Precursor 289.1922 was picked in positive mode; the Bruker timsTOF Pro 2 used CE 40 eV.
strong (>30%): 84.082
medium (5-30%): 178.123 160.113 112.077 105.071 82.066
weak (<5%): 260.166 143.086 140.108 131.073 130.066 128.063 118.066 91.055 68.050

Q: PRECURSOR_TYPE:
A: [M+H]+
Q: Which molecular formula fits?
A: C17H24N2O2
Q: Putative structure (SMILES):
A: CC1CN(C(=O)C2(C)CCNC2)CC(c2ccccc2)O1
